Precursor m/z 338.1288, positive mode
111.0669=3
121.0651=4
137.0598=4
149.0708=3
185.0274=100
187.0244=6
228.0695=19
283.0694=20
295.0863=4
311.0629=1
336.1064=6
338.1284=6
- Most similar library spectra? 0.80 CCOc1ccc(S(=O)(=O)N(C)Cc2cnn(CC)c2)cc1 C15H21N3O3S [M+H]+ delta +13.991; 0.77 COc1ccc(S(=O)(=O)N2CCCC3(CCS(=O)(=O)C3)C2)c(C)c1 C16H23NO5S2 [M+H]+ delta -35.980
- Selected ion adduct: [M+H]+
- Formula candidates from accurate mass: C14H17ClFN7 (-0.8 ppm), C14H19N5O3S (+2.0 ppm), C19H16FN3O2 (-3.4 ppm); 63 CHNOPSFCl formulas within 10 ppm
- what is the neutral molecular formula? C14H19N5O3S
- Can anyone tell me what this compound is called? N-[1-(1-cyclopropyl-1H-1,2,3,4-tetrazol-5-yl)ethyl]-4-ethoxybenzene-1-sulfonamide
- Structural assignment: CCOc1ccc(S(=O)(=O)NC(C)c2nnnn2C2CC2)cc1
- Instrument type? Bruker timsTOF Pro 2
- CE: 20 eV
- CCS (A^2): 179.7
